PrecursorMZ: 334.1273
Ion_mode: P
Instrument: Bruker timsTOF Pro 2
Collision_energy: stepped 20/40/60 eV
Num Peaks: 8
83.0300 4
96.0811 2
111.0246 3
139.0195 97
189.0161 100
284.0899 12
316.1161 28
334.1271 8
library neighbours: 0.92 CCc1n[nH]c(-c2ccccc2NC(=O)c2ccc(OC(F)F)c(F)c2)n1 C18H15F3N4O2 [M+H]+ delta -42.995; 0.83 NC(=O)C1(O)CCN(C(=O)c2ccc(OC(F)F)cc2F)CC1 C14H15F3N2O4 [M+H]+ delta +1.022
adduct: [M+H]+
neutral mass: 333.1188
formula: C15H18F3NO4
precursor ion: C15H19F3NO4+
fragments: 316.1161 C15H17F3NO3+, 284.0899 C14H13F3NO2+, 189.0161 C8H4F3O2+, 139.0195 C7H4FO2+
neutral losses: H2O (water) to 316.1161
rdbe: 6
groups: amide, alcohol, methoxy, benzene ring, piperidine, aryl fluoride
smiles: COCC1(O)CCN(C(=O)c2ccc(OC(F)F)cc2F)CC1
